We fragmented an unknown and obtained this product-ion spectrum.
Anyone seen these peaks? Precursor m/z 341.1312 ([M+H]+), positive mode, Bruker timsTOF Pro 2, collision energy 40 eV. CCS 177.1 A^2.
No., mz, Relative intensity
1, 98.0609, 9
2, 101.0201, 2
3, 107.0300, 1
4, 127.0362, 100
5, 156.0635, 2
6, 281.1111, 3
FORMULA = C16H18F2N2O4
SMILES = CN1CC(C(=O)N(CCC(=O)O)Cc2ccc(F)c(F)c2)CC1=O
